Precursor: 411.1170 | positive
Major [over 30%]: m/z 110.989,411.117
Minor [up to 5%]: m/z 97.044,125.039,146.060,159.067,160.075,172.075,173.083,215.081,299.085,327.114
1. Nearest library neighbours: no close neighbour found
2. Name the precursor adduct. [M+H]+
3. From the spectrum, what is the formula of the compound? C22H19FN2O3S
4. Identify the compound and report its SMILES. O=C(COc1ccccc1F)Nc1ccc2c(c1)CN(C(=O)c1cccs1)CC2
5. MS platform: Orbitrap ID-X
6. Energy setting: stepped or merged NCE 20/30/45/60
